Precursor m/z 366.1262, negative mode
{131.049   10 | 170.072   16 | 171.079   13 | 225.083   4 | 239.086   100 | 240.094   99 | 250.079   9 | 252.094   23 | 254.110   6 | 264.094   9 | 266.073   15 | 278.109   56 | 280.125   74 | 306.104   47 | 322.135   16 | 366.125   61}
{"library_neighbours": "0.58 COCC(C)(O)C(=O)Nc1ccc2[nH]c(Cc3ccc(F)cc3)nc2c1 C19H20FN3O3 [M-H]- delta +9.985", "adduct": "[M-H]-", "candidate_formulas": "C20H18FN3O3 (+0.7 ppm), C9H20F3N5O7 (+5.4 ppm), C17H28Cl2FNS (+8.5 ppm), C11H21F4N3O6 (-8.6 ppm), C10H22N7O6P (-9.4 ppm); 89 CHNOPSFCl formulas within 10 ppm", "formula": "C20H18FN3O3", "smiles": "O=C(CC1COC(=O)C1)Nc1ccc2[nH]c(Cc3ccc(F)cc3)nc2c1", "instrument": "Bruker timsTOF Pro 2", "collision_energy": "40 eV", "ccs": "205.3"}
